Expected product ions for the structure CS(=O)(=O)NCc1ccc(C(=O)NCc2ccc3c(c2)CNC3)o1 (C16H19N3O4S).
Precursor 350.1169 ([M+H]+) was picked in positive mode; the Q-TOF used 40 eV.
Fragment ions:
130.065 75
131.073 10
132.083 100
163.018 8
252.104 6
CCS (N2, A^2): 197.2
